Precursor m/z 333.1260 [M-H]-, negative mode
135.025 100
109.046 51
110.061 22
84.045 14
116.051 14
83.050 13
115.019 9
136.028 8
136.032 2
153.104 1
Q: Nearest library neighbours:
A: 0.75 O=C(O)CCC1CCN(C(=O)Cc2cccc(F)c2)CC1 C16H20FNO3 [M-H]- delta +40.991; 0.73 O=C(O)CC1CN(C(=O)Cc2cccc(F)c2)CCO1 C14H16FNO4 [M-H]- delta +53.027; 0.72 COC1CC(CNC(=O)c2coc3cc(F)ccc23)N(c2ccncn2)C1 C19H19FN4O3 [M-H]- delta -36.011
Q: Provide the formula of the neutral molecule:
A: C17H19FN2O4
Q: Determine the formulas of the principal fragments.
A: 135.025 C8H4FO-; 110.061 C6H8NO-; 109.046 C7H6F-
Q: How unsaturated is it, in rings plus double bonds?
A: 9
Q: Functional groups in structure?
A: carboxylic acid; amide; benzene ring; piperazine; aryl fluoride
Q: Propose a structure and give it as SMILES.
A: O=C(Cc1ccccc1F)N1CCN(C(=O)C2(C(=O)O)CC2)CC1
Q: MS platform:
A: Bruker timsTOF Pro 2
Q: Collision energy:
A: 60 eV
Q: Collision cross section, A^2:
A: 182.7
